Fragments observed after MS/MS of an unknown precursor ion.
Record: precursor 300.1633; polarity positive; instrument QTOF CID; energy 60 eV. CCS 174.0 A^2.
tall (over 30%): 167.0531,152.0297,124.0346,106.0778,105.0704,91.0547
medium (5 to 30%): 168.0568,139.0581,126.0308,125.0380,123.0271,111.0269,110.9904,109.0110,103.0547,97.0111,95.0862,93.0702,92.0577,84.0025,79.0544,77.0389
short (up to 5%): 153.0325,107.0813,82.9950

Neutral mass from [M+H]+: 300.1633 - 1.0073 = 299.1560 Da.
20 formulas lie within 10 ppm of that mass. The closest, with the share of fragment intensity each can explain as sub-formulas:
C13H19F2N5O +0.9 ppm, 41%
C15H25NO3S +1.7 ppm, 93%
C16H18FN5 +4.7 ppm, 42%
C13H22FN5S -6.6 ppm, 73%
Evidence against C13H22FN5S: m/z 152.0297 is matched only by C8H8OS+ from C15H25NO3S.
Highest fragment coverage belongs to C15H25NO3S, which deviates by +1.7 ppm and has RDBE 4.
Going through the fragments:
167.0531 C9H11OS+, loss of C6H15NO2
152.0297 C8H8OS+, loss of C7H18NO2
139.0581 C8H11S+, loss of C7H15NO3
124.0346 C7H8S+, loss of C8H18NO3
110.9904 C5H3OS+, loss of C10H23NO2
Fragment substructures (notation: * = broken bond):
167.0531 *C(=O)c1ccc(C(C)(C)C)s1
139.0581 *c1ccc(C(C)(C)C)s1
110.9904 *C(=O)c1ccc(*)s1
Match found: C15H25NO3S / CN(CC(C)(CO)CO)C(=O)c1ccc(C(C)(C)C)s1
